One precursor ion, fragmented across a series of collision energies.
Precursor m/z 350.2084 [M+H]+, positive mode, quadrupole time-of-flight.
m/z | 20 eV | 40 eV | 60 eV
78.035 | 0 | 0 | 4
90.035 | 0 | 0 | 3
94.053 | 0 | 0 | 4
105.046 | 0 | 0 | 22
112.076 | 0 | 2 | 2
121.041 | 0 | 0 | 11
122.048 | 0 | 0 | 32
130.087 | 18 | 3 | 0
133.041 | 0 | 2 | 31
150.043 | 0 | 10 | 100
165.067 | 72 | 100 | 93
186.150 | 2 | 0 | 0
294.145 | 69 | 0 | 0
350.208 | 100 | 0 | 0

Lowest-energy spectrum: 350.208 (C18H28N3O4+) on top. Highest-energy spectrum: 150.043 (C7H6N2O2+) on top.
Question: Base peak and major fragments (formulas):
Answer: 294.145 C14H20N3O4+, 165.067 C8H9N2O2+, 150.043 C7H6N2O2+, 133.041 C7H5N2O+, 130.087 C6H12NO2+, 122.048 C6H6N2O+, 121.041 C6H5N2O+, 105.046 C6H5N2+
Question: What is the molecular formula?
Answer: C18H27N3O4
Question: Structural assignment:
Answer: COc1ccc(NC(=O)N2CCC(C(=O)OC(C)(C)C)CC2)c(C)n1
